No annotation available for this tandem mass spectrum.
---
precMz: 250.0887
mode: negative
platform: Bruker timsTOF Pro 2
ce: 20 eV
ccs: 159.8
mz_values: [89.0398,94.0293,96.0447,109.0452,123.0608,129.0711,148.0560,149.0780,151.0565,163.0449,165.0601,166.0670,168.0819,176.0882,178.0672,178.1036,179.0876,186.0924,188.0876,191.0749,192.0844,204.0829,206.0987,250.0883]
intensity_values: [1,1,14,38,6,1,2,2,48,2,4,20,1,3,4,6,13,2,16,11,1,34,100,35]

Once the [M-H]- adduct is accounted for, M = 250.0887 + 1.0073 = 251.0960 Da.
How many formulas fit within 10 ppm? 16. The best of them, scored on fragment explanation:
C13H14FNO3 +0.8 ppm, 81%
C7H15FN5O2P +4.9 ppm, 34%
C6H11F2N7O2 +7.0 ppm, 48%
Only C13H14FNO3 explains m/z 188.0876, assigning it to C12H11FN-; C6H11F2N7O2 does not.
On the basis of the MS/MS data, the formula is C13H14FNO3 (+0.8 ppm; 7 rings and double bonds).
Main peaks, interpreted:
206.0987 C12H13FNO-, loss of carbon dioxide (CO2)
204.0829 C12H11FNO-, loss of formic acid (or H2O + CO) (CH2O2)
166.0670 C9H9FNO-, loss of C4H4O2
151.0565 C9H8FO-, loss of C4H5NO2
109.0452 C7H6F-, loss of C6H7NO3
Proposed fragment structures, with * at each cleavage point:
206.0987 *CN(C(=O)c1ccc(C)c(F)c1)C1CC1
204.0829 *CN(C(=O)c1ccc(C)c(F)c1)C1CC1
166.0670 *CN(*)C(=O)c1ccc(C)c(F)c1
109.0452 *c1ccc(C)c(F)c1
The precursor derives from 2-[N-cyclopropyl-1-(3-fluoro-4-methylphenyl)formamido]acetic acid (C13H14FNO3), SMILES c1(F)cc(C(=O)N(CC(=O)O)C2CC2)ccc1C.
